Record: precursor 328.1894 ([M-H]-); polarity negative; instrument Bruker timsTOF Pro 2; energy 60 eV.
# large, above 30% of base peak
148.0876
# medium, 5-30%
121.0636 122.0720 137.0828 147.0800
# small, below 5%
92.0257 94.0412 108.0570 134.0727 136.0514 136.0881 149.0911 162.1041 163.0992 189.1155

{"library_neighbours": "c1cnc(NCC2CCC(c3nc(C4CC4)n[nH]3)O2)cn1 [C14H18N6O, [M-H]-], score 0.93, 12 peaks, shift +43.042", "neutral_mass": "329.1964", "formula": "C16H23N7O", "precursor_ion": "C16H22N7O-", "groups": "pyrimidine", "smiles": "CN(C)c1nccc(NCC2CCC(c3nc(C4CC4)n[nH]3)O2)n1", "name": "N4-{[(2R,5S)-5-(3-cyclopropyl-1H-1,2,4-triazol-5-yl)oxolan-2-yl]methyl}-N2,N2-dimethylpyrimidine-2,4-diamine"}
